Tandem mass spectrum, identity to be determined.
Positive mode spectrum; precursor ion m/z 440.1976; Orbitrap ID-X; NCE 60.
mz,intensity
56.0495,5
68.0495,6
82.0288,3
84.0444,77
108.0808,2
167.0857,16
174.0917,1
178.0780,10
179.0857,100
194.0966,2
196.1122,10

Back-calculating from [M+H]+, 440.1976 - 1.0073 yields a neutral mass of 439.1903 Da.
Filtering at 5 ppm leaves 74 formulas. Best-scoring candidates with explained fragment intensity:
C20H25N9OS +0.1 ppm, 100%
C24H26FN3O4 -0.9 ppm, 100%
C27H25N3O3 +1.7 ppm, 100%
C25H30NO4P -2.1 ppm, 100%
C26H30ClNO3 -2.5 ppm, 100%
Tie-break: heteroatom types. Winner C27H25N3O3 (+1.7 ppm, RDBE 17); runner-up C20H25N9OS needs more element kinds.
Major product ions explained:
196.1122 C14H14N+, loss of C13H12N2O3
179.0857 C14H11+, loss of C13H15N3O3
178.0780 C14H10+, loss of C13H16N3O3
167.0857 C13H11+, loss of C14H15N3O3
84.0444 C4H6NO+, loss of C23H20N2O2
68.0495 C4H6N+, loss of C23H20N2O3
56.0495 C3H6N+, loss of C24H20N2O3
Proposed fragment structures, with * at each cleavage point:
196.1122 *N1Cc2ccccc2-c2ccccc2C1
179.0857 *Cc1ccccc1-c1ccccc1C*
178.0780 *Cc1ccccc1-c1ccccc1C*
Match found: C27H25N3O3 / Cc1cccc(N2C(=O)NC(CCC(=O)N3Cc4ccccc4-c4ccccc4C3)C2=O)c1
